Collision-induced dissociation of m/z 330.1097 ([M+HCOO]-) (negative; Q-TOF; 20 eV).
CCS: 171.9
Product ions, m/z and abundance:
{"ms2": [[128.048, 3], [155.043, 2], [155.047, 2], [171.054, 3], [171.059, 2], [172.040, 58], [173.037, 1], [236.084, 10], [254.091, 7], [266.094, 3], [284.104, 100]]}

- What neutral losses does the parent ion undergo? CH2O2 (formic acid from the adduct) to 284.104
- Neutral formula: C15H15N3O3
- Structure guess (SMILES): NC(=O)C1COCCN1C(=O)c1ccc2ncccc2c1
